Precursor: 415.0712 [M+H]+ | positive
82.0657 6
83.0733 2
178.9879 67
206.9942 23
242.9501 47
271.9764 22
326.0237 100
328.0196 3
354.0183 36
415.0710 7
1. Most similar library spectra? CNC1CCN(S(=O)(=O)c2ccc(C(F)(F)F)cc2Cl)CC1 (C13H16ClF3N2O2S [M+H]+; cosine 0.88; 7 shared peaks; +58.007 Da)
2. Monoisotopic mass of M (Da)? 414.0628
3. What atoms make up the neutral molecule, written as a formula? C15H18ClF3N2O4S
4. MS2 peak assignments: 354.0183 C13H12ClF3NO3S+; 326.0237 C14H13ClNO4S+; 271.9764 C8H6ClF3NO2S+; 242.9501 C7H3ClF3O2S+; 82.0657 C5H8N+
5. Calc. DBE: 6
6. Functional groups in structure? amide, sulfonamide, benzene ring, piperidine, trifluoromethyl, aryl chloride
7. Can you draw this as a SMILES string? CCONC(=O)C1CCN(S(=O)(=O)c2ccc(Cl)c(C(F)(F)F)c2)CC1
8. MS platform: Bruker timsTOF Pro 2
9. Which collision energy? 20/40/60 eV combined
10. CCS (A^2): 185.8
